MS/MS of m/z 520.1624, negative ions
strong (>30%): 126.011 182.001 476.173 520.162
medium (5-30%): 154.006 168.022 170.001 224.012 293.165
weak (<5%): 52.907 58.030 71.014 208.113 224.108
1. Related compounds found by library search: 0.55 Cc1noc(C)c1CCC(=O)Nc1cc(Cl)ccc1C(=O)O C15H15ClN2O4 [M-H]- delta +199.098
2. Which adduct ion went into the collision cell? [M-H]-
3. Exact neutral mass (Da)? 521.1717
4. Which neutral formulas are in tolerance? C35H21F2N3 (-1.3 ppm), C28H28ClN3O5 (-4.0 ppm), C23H27F4NO8 (+4.6 ppm); 209 CHNOPSFCl formulas within 5 ppm
5. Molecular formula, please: C28H28ClN3O5
6. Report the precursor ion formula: C28H27ClN3O5-
7. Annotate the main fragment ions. 476.173 C27H27ClN3O3-, 293.165 C19H21N2O-, 224.012 C10H7ClNO3-, 182.001 C8H5ClNO2-, 170.001 C7H5ClNO2-, 168.022 C8H7ClNO-, 154.006 C7H5ClNO-, 126.011 C6H5ClN-
8. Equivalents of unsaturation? 16
9. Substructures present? carboxylic acid, amide, tertiary amine, benzene ring, piperazine, aryl chloride
10. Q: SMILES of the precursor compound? O=C(COCC(=O)N1CCN(C(c2ccccc2)c2ccccc2)CC1)Nc1ccc(Cl)cc1C(=O)O
11. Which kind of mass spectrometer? Orbitrap ID-X
12. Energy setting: NCE 30
